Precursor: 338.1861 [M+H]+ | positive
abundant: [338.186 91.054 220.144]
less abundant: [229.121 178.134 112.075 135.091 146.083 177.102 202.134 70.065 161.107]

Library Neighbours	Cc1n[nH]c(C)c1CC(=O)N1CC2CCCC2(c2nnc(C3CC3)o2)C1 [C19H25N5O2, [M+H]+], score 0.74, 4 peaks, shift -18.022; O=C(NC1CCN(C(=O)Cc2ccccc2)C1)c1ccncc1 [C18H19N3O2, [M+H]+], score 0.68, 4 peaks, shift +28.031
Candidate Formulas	C20H23N3O2 (-0.6 ppm), C14H29Cl2N5 (-3.5 ppm), C17H24FN3O3 (-4.0 ppm); 14 CHNOPSFCl formulas within 5 ppm
Formula	C20H23N3O2
Precursor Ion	C20H24N3O2+
Smiles	CC(=O)N1CCN(c2ccccc2NC(=O)Cc2ccccc2)CC1
Name	N-[2-(4-acetylpiperazin-1-yl)phenyl]-2-phenylacetamide
Instrument	Orbitrap ID-X
Collision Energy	NCE 20/30/60 merged
